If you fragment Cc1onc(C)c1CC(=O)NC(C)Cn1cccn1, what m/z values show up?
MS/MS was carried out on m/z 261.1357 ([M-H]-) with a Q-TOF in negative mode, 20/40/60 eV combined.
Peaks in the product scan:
67.0311 [100] "C3H3N2-"; 69.0351 [12] "C4H5O-"; 110.0628 [6] "C6H8NO-"; 261.1356 [39] "C13H17N4O2-"
